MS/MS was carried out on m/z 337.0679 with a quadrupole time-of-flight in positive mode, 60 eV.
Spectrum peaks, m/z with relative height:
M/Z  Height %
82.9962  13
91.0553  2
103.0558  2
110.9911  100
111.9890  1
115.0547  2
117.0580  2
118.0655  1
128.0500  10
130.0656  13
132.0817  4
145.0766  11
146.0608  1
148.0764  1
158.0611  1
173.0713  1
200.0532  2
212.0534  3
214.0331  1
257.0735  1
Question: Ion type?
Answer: [M+H]+
Question: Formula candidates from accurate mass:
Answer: C7H9F5N6O4 (+0.2 ppm), C15H16N2O3S2 (+1.2 ppm), C13H7F3N6O2 (+7.0 ppm), C15H13FN2O4S (+7.8 ppm); 113 CHNOPSFCl formulas within 10 ppm
Question: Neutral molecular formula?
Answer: C15H16N2O3S2
Question: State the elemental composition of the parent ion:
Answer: C15H17N2O3S2+
Question: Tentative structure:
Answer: CS(=O)(=O)N1CCc2c(cccc2NC(=O)c2ccsc2)C1
